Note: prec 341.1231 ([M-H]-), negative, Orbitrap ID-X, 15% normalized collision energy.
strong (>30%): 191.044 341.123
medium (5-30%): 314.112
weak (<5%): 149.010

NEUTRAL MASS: 342.1304
FORMULA: C15H17F3N4O2
PRECURSOR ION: C15H16F3N4O2-
FRAGMENTS: 314.112 C14H15F3N3O2-; 191.044 C7H6F3N2O-
GROUPS: amide; nitrile; trifluoromethyl
SMILES: CC(C(=O)NC1(C#N)CCCCC1)n1nc(C(F)(F)F)ccc1=O
